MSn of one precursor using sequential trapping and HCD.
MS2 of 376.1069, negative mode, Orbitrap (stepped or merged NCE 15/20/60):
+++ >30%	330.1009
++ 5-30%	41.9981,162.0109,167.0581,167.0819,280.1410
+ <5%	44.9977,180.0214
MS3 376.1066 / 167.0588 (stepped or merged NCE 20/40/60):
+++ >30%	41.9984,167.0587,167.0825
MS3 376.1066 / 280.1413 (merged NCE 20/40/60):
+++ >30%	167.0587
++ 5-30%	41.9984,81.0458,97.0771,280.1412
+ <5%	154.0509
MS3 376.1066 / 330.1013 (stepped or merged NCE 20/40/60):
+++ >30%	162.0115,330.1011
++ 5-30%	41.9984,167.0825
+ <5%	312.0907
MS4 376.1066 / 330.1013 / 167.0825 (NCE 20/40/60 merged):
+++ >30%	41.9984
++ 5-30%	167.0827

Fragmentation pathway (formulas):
C18H19ClN3O4-, minus CH2O2 gives C17H17ClN3O2-, minus C9H6ClN gives C8H11N2O2-
adduct	[M+HCOO]-
formula	C17H18ClN3O2
name	N-(1-carbamoylcyclohexyl)-8-chloroquinoline-5-carboxamide
smiles	NC(=O)C1(NC(=O)c2ccc(Cl)c3ncccc23)CCCCC1
